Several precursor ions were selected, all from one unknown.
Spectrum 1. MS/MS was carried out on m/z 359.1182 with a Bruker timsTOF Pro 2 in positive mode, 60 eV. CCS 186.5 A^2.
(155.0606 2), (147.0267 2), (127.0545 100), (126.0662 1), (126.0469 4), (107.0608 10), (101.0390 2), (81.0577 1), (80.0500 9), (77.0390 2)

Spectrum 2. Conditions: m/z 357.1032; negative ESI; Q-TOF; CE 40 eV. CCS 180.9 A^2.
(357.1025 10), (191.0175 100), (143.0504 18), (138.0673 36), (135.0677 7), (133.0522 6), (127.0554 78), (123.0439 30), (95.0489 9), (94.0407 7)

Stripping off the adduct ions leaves 358.1109 from 359.1182 as [M+H]+, 358.1105 from 357.1032 as [M-H]-.
1. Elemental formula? C17H18N4O3S
2. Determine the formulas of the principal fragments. from the [M-H]- precursor, 191.0175 C10H7O2S-, 138.0673 C6H8N3O-, 135.0677 C6H7N4-, 127.0554 C10H7-, 94.0407 C4H4N3-
3. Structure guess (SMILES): COC1CN(S(=O)(=O)c2ccc3ccccc3c2)CC1c1c[nH]nn1
4. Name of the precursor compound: 4-[(3S,4S)-4-methoxy-1-(naphthalene-2-sulfonyl)pyrrolidin-3-yl]-1H-1,2,3-triazole
